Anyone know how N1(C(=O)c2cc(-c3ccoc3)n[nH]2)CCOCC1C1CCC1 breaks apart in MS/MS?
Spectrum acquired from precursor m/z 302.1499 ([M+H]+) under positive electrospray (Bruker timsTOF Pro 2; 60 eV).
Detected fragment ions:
strong (>30%): 78.034 105.045 106.029 133.040 134.024 161.035
medium (5-30%): 77.039 105.034 118.030
weak (<5%): 79.055 81.070 94.028
Ion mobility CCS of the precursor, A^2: 167.9
